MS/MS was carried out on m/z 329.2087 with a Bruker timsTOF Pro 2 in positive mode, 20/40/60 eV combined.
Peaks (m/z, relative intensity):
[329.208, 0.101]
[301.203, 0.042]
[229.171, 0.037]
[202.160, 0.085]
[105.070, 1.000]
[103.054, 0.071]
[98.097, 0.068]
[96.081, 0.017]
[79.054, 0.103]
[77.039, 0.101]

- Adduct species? [M+H]+
- Calc. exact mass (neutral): 328.2012
- formula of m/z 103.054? C8H7+
- Interpret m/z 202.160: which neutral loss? C3H5N5O
- Diagnostic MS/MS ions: 77.039 = phenyl
- Composition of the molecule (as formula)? C17H24N6O
- What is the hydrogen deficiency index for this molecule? 9
- Elucidated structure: Cc1ccc(CN2CCC(CNC(=O)Cn3cnnn3)CC2)cc1
